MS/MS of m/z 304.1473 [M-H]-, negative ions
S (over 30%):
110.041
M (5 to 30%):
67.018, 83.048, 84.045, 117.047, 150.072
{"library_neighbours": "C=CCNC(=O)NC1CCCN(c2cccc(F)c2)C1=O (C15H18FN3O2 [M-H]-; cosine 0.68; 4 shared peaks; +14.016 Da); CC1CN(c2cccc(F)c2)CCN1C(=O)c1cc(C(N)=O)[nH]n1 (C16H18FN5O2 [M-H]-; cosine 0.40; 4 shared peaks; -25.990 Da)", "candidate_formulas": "C13H21F2N3O3 (-1.7 ppm), C16H20FN3O2 (+2.0 ppm), C10H22F3N3O4 (-5.5 ppm), C9H17F2N9O (+7.1 ppm), C13H24FN3O2S (-9.0 ppm); 20 CHNOPSFCl formulas within 10 ppm", "formula": "C16H20FN3O2", "smiles": "CC(=O)N1CC(NC(=O)C2CCN(c3ccccc3F)C2)C1", "instrument": "Bruker timsTOF Pro 2", "collision_energy": "60 eV", "ccs": "178.4"}
